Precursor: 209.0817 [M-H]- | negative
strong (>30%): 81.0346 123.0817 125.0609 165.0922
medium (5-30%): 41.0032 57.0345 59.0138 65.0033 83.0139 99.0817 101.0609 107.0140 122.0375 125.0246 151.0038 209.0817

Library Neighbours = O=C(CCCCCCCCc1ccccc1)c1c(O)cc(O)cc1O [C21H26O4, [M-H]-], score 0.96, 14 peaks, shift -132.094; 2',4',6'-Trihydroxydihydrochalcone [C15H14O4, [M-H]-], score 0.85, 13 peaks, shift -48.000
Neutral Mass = 210.0892
Formula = C11H14O4
Fragments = 165.0922 C10H13O2-; 125.0609 C7H9O2-; 125.0246 C6H5O3-; 122.0375 C7H6O2-; 81.0346 C5H5O-
Class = Carbonyl compounds
Groups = ketone; phenol; benzene ring
Smiles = CC(C)CC(=O)c1c(O)cc(O)cc1O
Name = phlorisovalerophenone
Instrument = Orbitrap ID-X
Collision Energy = NCE 45
